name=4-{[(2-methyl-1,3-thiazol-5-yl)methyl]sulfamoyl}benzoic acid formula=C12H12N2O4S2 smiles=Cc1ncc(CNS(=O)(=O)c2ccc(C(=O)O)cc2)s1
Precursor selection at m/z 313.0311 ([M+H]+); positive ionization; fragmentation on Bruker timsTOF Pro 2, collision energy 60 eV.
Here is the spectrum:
#Peak m/z|Relative intensity
70.996|8
86.006|40
99.014|99
100.021|44
112.022|13
113.017|23
113.030|9
127.033|100
